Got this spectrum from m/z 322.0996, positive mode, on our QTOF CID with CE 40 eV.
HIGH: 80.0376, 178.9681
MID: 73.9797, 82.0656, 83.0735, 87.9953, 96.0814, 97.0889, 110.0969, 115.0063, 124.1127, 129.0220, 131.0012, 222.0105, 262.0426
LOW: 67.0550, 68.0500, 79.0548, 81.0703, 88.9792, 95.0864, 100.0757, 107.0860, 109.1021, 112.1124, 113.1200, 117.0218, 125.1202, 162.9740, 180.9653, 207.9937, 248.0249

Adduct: [M+H]+
Formula: C12H20ClN3O3S
Smiles: CCC1(CO)CCCN(S(=O)(=O)c2c(Cl)cnn2C)C1
